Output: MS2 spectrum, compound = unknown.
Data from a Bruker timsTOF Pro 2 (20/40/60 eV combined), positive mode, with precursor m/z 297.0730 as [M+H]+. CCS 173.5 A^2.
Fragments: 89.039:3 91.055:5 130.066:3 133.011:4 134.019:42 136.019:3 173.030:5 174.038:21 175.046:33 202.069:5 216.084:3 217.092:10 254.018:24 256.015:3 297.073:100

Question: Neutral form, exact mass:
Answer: 296.0653
Question: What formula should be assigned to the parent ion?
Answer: C13H17N2O2S2+
Question: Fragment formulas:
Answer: 254.018 C10H10N2O2S2+, 217.092 C13H15NS+, 175.046 C10H9NS+, 174.038 C10H8NS+, 173.030 C10H7NS+
Question: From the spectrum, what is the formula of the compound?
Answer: C13H16N2O2S2
Question: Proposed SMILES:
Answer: CC(C)Cc1nc(-c2ccc(S(N)(=O)=O)cc2)cs1
